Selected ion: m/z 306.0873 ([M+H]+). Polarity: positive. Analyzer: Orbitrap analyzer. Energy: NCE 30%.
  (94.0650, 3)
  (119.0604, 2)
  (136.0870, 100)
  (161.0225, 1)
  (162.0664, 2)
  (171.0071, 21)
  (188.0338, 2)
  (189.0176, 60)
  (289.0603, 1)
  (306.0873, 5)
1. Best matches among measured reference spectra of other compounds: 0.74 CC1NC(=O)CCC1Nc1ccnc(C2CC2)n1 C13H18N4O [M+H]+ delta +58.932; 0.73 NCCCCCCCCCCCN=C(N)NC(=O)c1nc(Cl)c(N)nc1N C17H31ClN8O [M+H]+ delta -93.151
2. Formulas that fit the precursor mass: C15H13F2N3S (+0.7 ppm), C9H21ClNO6P (+1.7 ppm), C10H17ClN5O2P (-2.7 ppm), C12H12ClN7O (+2.7 ppm), C11H12N7O2P (+3.3 ppm); 27 CHNOPSFCl formulas within 5 ppm
3. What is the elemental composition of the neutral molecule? C12H12ClN7O
4. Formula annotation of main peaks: 171.0071 C5H4ClN4O+; 136.0870 C7H10N3+; 94.0650 C6H8N+
5. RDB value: 10
6. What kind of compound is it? Diazines / Pyrazines
7. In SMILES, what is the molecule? NC(=NC(=O)c1nc(Cl)c(N)nc1N)Nc1ccccc1
